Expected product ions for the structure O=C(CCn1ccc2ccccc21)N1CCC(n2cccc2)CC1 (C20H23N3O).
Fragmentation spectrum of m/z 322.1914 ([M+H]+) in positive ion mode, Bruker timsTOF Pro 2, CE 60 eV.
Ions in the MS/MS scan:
<pre>
77.039 / 12
80.050 / 4
82.065 / 6
84.081 / 3
96.081 / 3
103.055 / 21
106.066 / 15
128.050 / 5
130.066 / 100
132.082 / 2
149.072 / 7
</pre>
